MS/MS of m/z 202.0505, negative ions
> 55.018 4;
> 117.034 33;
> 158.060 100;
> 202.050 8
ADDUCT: [M-H]-
NEUTRAL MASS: 203.0582
FORMULA: C11H9NO3
SMILES: Cc1nc(-c2ccccc2)oc1C(=O)O
INSTRUMENT: Orbitrap ID-X
COLLISION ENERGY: NCE 15
